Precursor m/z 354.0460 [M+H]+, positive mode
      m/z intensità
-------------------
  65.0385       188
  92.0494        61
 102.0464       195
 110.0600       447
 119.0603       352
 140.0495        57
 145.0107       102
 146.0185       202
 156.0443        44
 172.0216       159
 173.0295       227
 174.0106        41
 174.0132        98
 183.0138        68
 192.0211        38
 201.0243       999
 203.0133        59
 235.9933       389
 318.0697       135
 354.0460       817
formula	C18H12ClN3OS
smiles	Cc1ccnc(-c2nc3scc(-c4ccccc4Cl)c3c(=O)[nH]2)c1
instrument	Orbitrap ID-X, MSn scans merged into one pseudo-MS2
collision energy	NCE 20/40/60 merged
